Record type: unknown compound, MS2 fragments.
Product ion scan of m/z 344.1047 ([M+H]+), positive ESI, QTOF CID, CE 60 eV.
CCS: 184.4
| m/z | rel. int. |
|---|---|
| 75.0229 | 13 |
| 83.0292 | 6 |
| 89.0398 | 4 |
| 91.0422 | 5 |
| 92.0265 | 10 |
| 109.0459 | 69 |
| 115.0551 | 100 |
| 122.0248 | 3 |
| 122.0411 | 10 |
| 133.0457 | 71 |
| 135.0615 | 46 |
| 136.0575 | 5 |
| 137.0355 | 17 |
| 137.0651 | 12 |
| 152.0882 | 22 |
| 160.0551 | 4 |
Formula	C17H14FN3O4
Smiles	O=C(Nc1cccc([N+](=O)[O-])c1)C(=O)NC1(c2cccc(F)c2)CC1
